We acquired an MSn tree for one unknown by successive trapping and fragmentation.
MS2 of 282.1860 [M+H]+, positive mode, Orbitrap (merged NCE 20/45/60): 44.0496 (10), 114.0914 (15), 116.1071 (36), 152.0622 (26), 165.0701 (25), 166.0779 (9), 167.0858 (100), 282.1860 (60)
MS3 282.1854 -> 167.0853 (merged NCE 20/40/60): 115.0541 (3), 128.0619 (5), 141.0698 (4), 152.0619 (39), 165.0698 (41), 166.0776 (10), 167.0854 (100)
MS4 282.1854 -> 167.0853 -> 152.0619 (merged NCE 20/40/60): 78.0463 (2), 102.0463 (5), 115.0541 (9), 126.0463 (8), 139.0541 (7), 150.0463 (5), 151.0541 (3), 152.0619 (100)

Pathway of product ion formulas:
C19H24NO+ -(C6H13NO)-> C13H11+ -(CH3)-> C12H8+
FORMULA: C19H23NO
NAME: diphenylpyraline
SMILES: CN1CCC(OC(c2ccccc2)c2ccccc2)CC1
